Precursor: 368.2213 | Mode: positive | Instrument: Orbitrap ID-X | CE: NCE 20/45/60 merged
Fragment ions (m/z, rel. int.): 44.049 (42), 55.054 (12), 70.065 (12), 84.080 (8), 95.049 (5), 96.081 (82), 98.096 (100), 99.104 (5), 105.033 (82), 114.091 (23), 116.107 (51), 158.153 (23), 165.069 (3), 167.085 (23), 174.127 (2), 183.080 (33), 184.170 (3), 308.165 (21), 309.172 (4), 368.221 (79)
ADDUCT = [M+H]+
NEUTRAL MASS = 367.2147
PRECURSOR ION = C23H30NO3+
FRAGMENTS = 308.165 C20H22NO2+; 183.080 C13H11O+; 167.085 C13H11+; 116.107 C6H14NO+; 114.091 C6H12NO+; 98.096 C6H12N+; 96.081 C6H10N+; 44.049 C2H6N+
DIAGNOSTIC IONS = 84.080 = tetrahydropyridinium (piperidine type)
FORMULA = C23H29NO3
RDBE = 10
CLASS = Benzenoids > Benzene and substituted derivatives > Diphenylmethanes
GROUPS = ester, tertiary amine, benzene ring, piperidine
SMILES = CCCOC(C(=O)OC1CCN(C)CC1)(c1ccccc1)c1ccccc1
NAME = Propiverine
